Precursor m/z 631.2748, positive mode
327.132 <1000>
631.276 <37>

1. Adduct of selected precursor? [2M+Na]+
2. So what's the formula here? C16H20N2O4
3. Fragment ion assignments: 327.132 C16H20N2NaO4+
4. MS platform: Bruker timsTOF Pro 2
5. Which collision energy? 20 eV
6. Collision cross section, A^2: 243.1
